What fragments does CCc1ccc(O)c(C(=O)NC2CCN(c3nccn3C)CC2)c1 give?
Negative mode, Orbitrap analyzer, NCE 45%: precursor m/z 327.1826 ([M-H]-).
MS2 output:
| m/z | rel. int. | ion |
|---|---|---|
| 106.0419 | 34 |  |
| 121.0655 | 100 | C8H9O- |
| 164.0711 | 32 | C9H10NO2- |
| 190.0867 | 31 | C11H12NO2- |
| 327.1823 | 73 | C18H23N4O2- |
